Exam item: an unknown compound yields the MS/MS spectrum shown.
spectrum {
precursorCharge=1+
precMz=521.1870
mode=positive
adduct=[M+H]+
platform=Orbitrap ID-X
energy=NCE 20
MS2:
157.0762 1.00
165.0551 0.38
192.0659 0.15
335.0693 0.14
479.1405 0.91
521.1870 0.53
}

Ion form [M+H]+; neutral M computed as 521.1870 - 1.0073 = 520.1797.
Formula: C27H28N4O5S, +3.2 ppm, RDBE 16 (one of 225 candidates at 5 ppm).
What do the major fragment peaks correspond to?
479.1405 C24H23N4O5S+, loss of propene (C3H6)
335.0693 C15H15N2O5S+, loss of C12H14N2
165.0551 C9H9O3+, loss of C18H20N4O2S
157.0762 C10H9N2+, loss of C17H20N2O5S
Compound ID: Taprenepag isopropyl; molecular formula C27H28N4O5S; SMILES CC(C)OC(=O)COc1cccc(CN(Cc2ccc(-n3cccn3)cc2)S(=O)(=O)c2cccnc2)c1
Other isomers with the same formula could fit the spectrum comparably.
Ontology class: Pyrazoles
